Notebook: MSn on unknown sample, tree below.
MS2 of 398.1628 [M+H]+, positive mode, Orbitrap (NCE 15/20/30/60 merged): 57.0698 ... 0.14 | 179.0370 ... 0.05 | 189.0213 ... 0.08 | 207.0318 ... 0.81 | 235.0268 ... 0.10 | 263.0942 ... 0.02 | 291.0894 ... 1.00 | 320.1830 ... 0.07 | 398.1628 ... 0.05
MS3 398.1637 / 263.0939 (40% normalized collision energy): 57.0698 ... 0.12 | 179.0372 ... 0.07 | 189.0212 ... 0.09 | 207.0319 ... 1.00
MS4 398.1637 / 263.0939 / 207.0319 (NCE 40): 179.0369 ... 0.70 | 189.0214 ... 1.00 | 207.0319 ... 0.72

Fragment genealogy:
C22H25ClN3O2+, minus C8H9NO gives C14H16ClN2O+, minus C4H8 gives C10H8ClN2O+
- What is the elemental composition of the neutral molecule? C22H24ClN3O2
- Report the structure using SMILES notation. C(Cc1nc2cc(Cl)ccc2n(CC(C)C)c1=O)C(=O)Nc1cccc(C)c1
